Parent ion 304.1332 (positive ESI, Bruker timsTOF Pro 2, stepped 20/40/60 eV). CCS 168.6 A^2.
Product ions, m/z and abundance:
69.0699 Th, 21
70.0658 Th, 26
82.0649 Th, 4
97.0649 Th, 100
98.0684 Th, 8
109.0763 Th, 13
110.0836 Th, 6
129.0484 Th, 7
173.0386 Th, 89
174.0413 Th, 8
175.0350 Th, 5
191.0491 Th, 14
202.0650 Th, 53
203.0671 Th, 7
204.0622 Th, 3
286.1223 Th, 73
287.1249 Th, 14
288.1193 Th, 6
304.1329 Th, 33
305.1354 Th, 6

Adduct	[M+H]+
Candidate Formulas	C10H15F2N7O2 (+1.3 ppm), C12H21N3O4S (+2.1 ppm), C15H18ClN5 (+2.8 ppm), C10H23FNO6P (+4.0 ppm), C11H24Cl2FN3O (-7.0 ppm); 38 CHNOPSFCl formulas within 10 ppm
Formula	C12H21N3O4S
Precursor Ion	C12H22N3O4S+
Fragments	286.1223 C12H20N3O3S+, 202.0650 C7H12N3O2S+, 173.0386 C6H9N2O2S+, 97.0649 C6H9O+, 70.0658 C4H8N+
Smiles	CC(C)c1nc(S(=O)(=O)NCC(C(=O)O)C(C)C)c[nH]1
